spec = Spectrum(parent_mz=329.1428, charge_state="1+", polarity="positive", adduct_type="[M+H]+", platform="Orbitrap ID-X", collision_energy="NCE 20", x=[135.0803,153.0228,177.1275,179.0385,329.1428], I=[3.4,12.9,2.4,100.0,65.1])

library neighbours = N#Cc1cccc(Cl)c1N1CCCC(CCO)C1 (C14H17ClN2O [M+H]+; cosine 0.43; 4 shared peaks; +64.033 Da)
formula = C17H20N4OS
smiles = Cc1ccc(C(C)C)c(OCCSc2ncnc3nc[nH]c23)c1
